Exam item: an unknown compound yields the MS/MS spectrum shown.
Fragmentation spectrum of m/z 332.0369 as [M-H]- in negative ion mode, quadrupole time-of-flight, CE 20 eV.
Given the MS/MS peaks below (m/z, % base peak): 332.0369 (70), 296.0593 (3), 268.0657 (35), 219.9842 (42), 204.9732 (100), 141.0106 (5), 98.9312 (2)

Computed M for [M-H]-: 332.0369 + 1.0073 = 333.0442
92 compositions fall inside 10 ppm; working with C13H16ClNO5S (+1.2 ppm; RDBE 6).
Fragments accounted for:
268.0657 C12H14NO4S-, loss of CHClO
219.9842 C7H7ClNO3S-, loss of C6H8O2
204.9732 C7H6ClO3S-, loss of C6H9NO2
141.0106 C7H6ClO-, loss of C6H9NO4S
Q: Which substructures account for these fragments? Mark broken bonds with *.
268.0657 *c1ccc(S(=O)(=O)NC(CC(=C)C)C(=O)O)c(*)c1
219.9842 *NS(=O)(=O)c1ccc(OC)cc1Cl
204.9732 *S(=O)(=O)c1ccc(OC)cc1Cl
141.0106 *c1ccc(OC)cc1Cl
Annotated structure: 2-(2-chloro-4-methoxybenzenesulfonamido)-4-methylpent-4-enoic acid (C13H16ClNO5S), C(C(=C)C)C(NS(=O)(=O)c1ccc(OC)cc1Cl)C(=O)O
